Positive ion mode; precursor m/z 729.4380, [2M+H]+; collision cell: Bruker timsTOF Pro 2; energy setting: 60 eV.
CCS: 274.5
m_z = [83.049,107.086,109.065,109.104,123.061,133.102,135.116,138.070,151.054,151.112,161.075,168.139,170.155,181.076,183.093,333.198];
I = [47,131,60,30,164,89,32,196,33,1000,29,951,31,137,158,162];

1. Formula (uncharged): C20H29FN2O3
2. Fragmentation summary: 168.139 C10H18NO+, 151.112 C10H15O+, 138.070 C8H9FN+
3. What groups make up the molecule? methoxy; urea; benzene ring; aryl fluoride
4. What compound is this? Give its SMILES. C1CC2(CCOCC2)CCC1NC(=O)NCc1ccc(F)c(COC)c1
